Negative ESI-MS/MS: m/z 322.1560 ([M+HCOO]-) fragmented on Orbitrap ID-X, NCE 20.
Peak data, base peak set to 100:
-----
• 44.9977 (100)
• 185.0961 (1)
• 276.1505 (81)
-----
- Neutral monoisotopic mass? 277.1579
- State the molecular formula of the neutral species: C18H19N3
- Fragment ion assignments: 276.1505 C18H18N3-
- Detected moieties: aniline nitrogen; benzene ring; imidazole
- 2D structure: Cc1nc(-c2cccc(NCc3ccccc3)c2)[nH]c1C
